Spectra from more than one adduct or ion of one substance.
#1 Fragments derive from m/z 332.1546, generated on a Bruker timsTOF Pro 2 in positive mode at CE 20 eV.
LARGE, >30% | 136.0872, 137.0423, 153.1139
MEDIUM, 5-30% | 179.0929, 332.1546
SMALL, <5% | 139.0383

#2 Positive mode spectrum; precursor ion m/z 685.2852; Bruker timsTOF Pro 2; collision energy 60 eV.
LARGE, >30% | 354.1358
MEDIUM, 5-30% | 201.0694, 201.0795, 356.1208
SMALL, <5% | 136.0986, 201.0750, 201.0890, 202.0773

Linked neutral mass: 331.1473 from 332.1546 as [M+H]+, 331.1480 from 685.2852 as [2M+Na]+
formula	C16H21N5OS
fragments	from the [M+H]+ precursor, 179.0929 C8H11N4O+; 153.1139 C7H13N4+; 137.0423 C8H9S+; 136.0872 C7H10N3+
smiles	CSc1ccc(CNC(=O)NC2CCCn3nc(C)nc32)cc1
name	3-{2-methyl-5H,6H,7H,8H-[1,2,4]triazolo[1,5-a]pyridin-8-yl}-1-{[4-(methylsulfanyl)phenyl]methyl}urea
